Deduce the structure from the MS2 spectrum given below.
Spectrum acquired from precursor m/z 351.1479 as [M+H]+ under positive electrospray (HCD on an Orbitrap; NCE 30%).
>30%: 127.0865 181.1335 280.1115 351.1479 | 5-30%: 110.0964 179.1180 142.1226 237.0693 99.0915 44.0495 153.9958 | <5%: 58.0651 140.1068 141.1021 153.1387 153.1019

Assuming [M+H]+, what neutral mass results? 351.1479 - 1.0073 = 350.1406 Da.
formula_candidates=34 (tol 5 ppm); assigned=C16H22N4O3S; error=-1.8 ppm; rdbe=8
Identify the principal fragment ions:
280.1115 C13H18N3O2S+, loss of C3H5NO
237.0693 C11H13N2O2S+, loss of C5H10N2O
181.1335 C10H17N2O+, loss of C6H6N2O2S
179.1180 C10H15N2O+, loss of C6H8N2O2S
142.1226 C8H16NO+, loss of C8H7N3O2S
127.0865 C6H11N2O+, loss of C10H12N2O2S
110.0964 C7H12N+, loss of C9H11N3O3S
Hence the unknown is CN1CCC(N2CCC(NC(=O)c3ccc(C(N)=O)s3)CC2)C1=O, corresponding to C16H22N4O3S.
